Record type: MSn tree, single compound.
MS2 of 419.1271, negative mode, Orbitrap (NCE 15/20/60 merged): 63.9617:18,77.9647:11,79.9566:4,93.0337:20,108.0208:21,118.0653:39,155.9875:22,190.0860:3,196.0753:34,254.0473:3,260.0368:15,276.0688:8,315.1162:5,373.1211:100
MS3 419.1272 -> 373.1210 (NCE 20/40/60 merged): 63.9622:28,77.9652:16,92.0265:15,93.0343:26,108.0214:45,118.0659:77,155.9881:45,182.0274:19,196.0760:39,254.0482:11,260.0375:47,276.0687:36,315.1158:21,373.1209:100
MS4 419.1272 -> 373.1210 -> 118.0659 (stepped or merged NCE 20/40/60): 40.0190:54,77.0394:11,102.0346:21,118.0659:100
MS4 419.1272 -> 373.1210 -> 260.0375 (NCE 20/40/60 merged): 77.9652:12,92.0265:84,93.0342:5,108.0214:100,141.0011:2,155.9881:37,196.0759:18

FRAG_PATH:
C20H23N2O6S- -(CH2O2)-> C19H21N2O4S- -(C11H13NO4S)-> C8H8N-
C20H23N2O6S- -(CH2O2)-> C19H21N2O4S- -(C6H11NO)-> C13H10NO3S-
Adduct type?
[M+HCOO]-
Empirical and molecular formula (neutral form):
C19H22N2O4S
Can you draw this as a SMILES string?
CC(NS(=O)(=O)c1ccc(OCC(=O)NC2CC2)cc1)c1ccccc1
